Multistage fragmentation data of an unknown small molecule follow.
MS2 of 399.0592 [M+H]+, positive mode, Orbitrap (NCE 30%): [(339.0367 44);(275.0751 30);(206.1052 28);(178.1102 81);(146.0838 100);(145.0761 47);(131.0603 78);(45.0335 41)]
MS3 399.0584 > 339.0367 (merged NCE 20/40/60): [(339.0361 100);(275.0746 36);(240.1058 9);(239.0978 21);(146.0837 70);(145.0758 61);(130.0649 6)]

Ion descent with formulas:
C17H17ClFN2O4S+ -(C2H4O2)-> C15H13ClFN2O2S+
FORMULA	C17H16ClFN2O4S
SMILES	COCC(=O)N1CCc2c(NS(=O)(=O)c3cc(F)ccc3Cl)cccc21
